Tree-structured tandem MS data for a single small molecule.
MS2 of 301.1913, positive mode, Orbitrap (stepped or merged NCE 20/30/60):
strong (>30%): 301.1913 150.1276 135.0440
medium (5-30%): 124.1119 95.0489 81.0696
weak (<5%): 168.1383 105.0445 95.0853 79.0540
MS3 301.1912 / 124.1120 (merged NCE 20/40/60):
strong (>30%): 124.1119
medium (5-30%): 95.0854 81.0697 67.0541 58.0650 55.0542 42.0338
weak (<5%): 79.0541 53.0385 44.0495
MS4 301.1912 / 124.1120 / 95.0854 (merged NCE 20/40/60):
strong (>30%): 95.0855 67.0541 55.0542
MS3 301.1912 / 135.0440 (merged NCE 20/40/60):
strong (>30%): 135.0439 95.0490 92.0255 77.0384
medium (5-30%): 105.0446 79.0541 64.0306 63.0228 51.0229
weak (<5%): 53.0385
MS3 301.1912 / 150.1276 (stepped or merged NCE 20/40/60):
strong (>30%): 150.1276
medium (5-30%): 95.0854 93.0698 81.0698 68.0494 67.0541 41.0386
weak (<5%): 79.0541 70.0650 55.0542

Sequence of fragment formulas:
C18H25N2O2+, minus C10H11NO2 gives C8H14N+, minus CH3N gives C7H11+
C18H25N2O2+, minus C10H18N2 gives C8H7O2+
C18H25N2O2+, minus C8H9NO2 gives C10H16N+
adduct: [M+H]+
formula: C18H24N2O2
smiles: COc1ccccc1C(=O)N1CC(N2CC3CCCC3C2)C1
